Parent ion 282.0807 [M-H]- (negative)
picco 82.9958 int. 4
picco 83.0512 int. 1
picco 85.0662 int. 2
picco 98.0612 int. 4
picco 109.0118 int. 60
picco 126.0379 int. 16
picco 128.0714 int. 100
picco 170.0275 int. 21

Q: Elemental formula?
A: C13H17NO4S
Q: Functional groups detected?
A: carboxylic acid, amide, thiophene
Q: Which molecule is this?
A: 3-[2-(oxolan-2-yl)acetamido]-3-(thiophen-2-yl)propanoic acid
Q: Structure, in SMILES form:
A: O=C(O)CC(NC(=O)CC1CCCO1)c1cccs1
Q: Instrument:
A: Bruker timsTOF Pro 2
Q: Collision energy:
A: 40 eV
Q: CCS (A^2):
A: 167.7
